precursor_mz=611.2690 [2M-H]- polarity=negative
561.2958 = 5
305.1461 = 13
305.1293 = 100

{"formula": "C16H19FN2O3", "precursor_ion": "C32H37F2N4O6-", "instrument": "Bruker timsTOF Pro 2", "collision_energy": "20 eV", "ccs": "241.2"}
